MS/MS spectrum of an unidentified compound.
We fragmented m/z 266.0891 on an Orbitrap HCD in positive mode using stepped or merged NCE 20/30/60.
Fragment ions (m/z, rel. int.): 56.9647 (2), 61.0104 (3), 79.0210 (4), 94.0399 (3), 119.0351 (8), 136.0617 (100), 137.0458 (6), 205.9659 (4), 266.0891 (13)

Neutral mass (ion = [M+H]+): 266.0891 - 1.0073 = 265.0818 Da.
A 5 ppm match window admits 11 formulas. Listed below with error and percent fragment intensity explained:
C11H7N9 -2.3 ppm, 85%
C10H11N5O4 +2.7 ppm, 90%
C8H13F2N5OS +3.5 ppm, 89%
C10H19NO3S2 +4.5 ppm, 10%
Fragment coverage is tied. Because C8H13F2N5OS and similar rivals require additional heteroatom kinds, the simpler C10H11N5O4 is chosen (+2.7 ppm; RDBE 8).
Which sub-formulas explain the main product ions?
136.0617 C5H6N5+, loss of C5H6O4; protonated adenine
119.0351 C5H3N4+, loss of C5H9NO4
Fragment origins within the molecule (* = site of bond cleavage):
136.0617 *n1cnc2c(N)ncnc21
119.0351 *c1ncnc2c1ncn2*
Any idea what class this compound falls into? Purines and purine derivatives
It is Adenosine dialdehyde, C10H11N5O4; SMILES string c12ncn(C(C=O)OC(C=O)CO)c1ncnc2N.
